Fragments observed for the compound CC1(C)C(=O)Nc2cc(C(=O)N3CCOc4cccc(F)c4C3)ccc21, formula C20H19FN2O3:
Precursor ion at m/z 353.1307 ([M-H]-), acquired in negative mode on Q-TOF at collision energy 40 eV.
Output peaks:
353.1325,23 [C20H18FN2O3-]
338.1076,17 [C19H15FN2O3-]
337.0995,3 [C19H14FN2O3-]
229.0983,100 [C13H13N2O2-]
214.0751,47 [C12H10N2O2-]
213.0671,5 [C12H9N2O2-]
202.0869,4 [C12H12NO2-]
160.0770,17 [C10H10NO-]
159.0685,4 [C10H9NO-]
CCS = 189.6
